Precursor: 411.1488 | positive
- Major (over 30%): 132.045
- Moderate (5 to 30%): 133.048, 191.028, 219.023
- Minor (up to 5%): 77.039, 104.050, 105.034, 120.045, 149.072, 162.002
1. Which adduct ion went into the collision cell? [M+H]+
2. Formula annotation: C21H22N4O3S
3. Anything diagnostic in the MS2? 105.034 = benzoyl; 77.039 = phenyl
4. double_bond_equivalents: 13
5. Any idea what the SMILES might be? CC(C)Cn1c(SCC(=O)Nc2ccc(C(N)=O)cc2)nc2ccccc2c1=O
6. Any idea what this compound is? 4-(2-{[3-(2-methylpropyl)-4-oxo-3,4-dihydroquinazolin-2-yl]sulfanyl}acetamido)benzamide
7. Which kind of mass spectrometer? Bruker timsTOF Pro 2
8. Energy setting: 60 eV
9. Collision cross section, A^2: 206.1
